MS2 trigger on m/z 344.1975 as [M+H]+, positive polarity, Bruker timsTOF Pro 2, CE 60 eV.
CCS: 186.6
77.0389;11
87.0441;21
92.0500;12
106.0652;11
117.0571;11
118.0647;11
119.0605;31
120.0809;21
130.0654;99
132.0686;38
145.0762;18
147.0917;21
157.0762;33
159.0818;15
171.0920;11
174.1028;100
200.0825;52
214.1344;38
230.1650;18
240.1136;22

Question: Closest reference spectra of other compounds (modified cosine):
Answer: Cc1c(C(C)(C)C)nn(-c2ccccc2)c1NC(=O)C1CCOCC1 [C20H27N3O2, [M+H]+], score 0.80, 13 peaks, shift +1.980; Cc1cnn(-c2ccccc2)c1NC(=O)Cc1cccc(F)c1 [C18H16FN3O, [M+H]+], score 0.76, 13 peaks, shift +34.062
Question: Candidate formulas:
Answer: C12H31ClN5O2P (-0.5 ppm), C19H25N3O3 (+1.8 ppm), C15H31ClFNO4 (-6.8 ppm), C14H23F2N7O (-8.7 ppm); 40 CHNOPSFCl formulas within 10 ppm
Question: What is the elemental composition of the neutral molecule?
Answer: C19H25N3O3
Question: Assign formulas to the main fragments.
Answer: 200.0825 C11H10N3O+; 174.1028 C10H12N3+; 132.0686 C8H8N2+
Question: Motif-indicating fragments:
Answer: 77.0389 = phenyl
Question: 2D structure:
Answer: c1(NC(=O)C2COCCO2)c(C)c(C(C)(C)C)nn1-c1ccccc1
Question: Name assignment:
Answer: N-(3-tert-butyl-4-methyl-1-phenyl-1H-pyrazol-5-yl)-1,4-dioxane-2-carboxamide
